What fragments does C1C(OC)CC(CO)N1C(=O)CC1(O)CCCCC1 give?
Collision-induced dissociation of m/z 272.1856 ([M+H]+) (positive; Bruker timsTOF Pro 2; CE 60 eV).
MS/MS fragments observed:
77.039 (23, C6H5+), 79.054 (27, C6H7+), 80.049 (12, C5H6N+), 81.070 (29, C6H9+), 82.029 (17, C4H4NO+), 82.065 (49, C5H8N+), 91.054 (9, C7H7+), 93.071 (20, C7H9+), 95.086 (100, C7H11+), 100.039 (22, C4H6NO2+), 100.076 (25, C5H10NO+), 132.102 (14, C6H14NO2+)
